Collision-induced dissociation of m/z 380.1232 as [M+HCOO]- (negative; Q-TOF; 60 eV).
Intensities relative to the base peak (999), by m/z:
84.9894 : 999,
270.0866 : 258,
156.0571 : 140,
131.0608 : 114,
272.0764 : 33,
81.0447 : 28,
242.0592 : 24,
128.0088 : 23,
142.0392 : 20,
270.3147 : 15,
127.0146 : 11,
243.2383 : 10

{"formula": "C14H17F4N3O2", "smiles": "O=C(NCCF)NC1CCN(c2cccc(OC(F)(F)F)c2)C1"}
